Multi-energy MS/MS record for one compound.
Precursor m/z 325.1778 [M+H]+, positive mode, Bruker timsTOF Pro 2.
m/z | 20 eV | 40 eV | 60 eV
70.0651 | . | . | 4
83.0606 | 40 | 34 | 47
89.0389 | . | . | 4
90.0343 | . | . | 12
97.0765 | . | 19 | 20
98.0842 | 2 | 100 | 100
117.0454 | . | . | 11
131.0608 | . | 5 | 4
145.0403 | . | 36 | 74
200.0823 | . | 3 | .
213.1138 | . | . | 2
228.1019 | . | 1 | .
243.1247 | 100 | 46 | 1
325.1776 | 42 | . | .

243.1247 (C13H15N4O+) rules the low-energy spectrum, and 98.0842 (C5H10N2+) rules the high-energy one.
Question: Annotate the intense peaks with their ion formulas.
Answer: 243.1247 C13H15N4O+; 145.0403 C8H5N2O+; 117.0454 C7H5N2+; 98.0842 C5H10N2+; 97.0765 C5H9N2+; 90.0343 C6H4N+; 83.0606 C4H7N2+
Question: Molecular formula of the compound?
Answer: C17H20N6O
Question: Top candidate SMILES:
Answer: c12ccccc1[nH]nc2C(=O)N1CCN(C)C(c2nccn2C)C1
